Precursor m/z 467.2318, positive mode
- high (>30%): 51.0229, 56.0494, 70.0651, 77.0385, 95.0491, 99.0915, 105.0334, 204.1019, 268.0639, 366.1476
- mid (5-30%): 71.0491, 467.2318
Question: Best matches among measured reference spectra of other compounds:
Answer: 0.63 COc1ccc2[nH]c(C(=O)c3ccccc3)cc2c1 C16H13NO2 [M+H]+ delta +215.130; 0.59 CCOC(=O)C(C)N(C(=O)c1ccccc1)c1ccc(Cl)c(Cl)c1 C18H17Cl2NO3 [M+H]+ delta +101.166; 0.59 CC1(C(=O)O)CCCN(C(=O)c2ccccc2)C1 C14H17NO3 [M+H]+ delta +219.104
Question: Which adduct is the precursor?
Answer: [M+H]+
Question: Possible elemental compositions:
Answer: C22H34N4O5S (-1.0 ppm), C19H36Cl2F4N4 (-1.7 ppm), C24H35ClN2O5 (+2.3 ppm), C23H30N8OS (-3.9 ppm); 94 CHNOPSFCl formulas within 5 ppm
Question: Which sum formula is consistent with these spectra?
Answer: C22H34N4O5S
Question: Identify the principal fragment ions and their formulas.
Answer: 268.0639 C12H14NO4S+, 105.0334 C7H5O+, 99.0915 C5H11N2+, 56.0494 C3H6N+, 51.0229 C4H3+
Question: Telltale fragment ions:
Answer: 105.0334 = benzoyl, 77.0385 = phenyl
Question: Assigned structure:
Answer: CCC(C)NC(=O)CN1CCN(C(=O)c2ccc(S(=O)(=O)NCC3CCCO3)cc2)CC1
Question: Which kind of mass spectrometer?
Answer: Orbitrap ID-X, MSn scans merged into one pseudo-MS2
Question: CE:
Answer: merged NCE 20/30/40/60
